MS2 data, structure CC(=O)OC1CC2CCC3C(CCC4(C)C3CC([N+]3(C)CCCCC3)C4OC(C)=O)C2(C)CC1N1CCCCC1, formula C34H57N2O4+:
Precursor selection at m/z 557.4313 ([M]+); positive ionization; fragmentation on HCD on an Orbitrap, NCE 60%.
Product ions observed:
81.070   3.1 C6H9+; 84.081   14.7 C5H10N+; 86.096   6.1 C5H12N+; 98.096   13.5 C6H12N+; 100.112   100.0 C6H14N+; 105.070   3.0 C8H9+; 107.085   3.5 C8H11+; 124.112   7.2 C8H14N+; 140.107   4.2 C8H14NO+; 147.117   4.6 C11H15+; 149.132   2.7 C11H17+; 159.117   3.5 C12H15+; 182.117   3.5 C10H16NO2+; 338.285   6.6 C24H36N+; 356.296   11.7 C24H38NO+
